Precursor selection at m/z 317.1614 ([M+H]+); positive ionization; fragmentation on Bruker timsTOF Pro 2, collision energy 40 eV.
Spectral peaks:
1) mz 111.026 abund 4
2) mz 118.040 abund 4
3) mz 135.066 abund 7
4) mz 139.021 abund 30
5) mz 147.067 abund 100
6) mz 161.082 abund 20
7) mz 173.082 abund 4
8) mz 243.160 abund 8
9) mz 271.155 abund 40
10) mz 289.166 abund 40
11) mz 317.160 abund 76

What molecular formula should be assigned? C16H20N4O3. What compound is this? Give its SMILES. O=C(O)C1CCC(C2CCN(c3ncnc4[nH]ccc34)CC2)O1.
